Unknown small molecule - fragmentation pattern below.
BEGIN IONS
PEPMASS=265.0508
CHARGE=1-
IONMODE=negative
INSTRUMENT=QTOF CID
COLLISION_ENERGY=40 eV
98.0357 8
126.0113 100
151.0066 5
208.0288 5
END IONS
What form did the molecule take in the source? [M-H]-
Exact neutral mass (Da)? 266.0571
Formula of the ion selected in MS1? C11H10ClN4O2-
Propose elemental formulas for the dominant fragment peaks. 126.0113 C6H5ClN-, 98.0357 C3H4N3O-
Which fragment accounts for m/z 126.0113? C6H5ClN-
Which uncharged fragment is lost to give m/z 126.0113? C5H5N3O2
Give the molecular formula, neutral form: C11H11ClN4O2
Q: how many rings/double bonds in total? 8
List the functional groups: amide, benzene ring, aryl chloride
Structure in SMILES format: Cn1ncn(CC(=O)Nc2cccc(Cl)c2)c1=O
Record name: N-(3-chlorophenyl)-2-(1-methyl-5-oxo-4,5-dihydro-1H-1,2,4-triazol-4-yl)acetamide
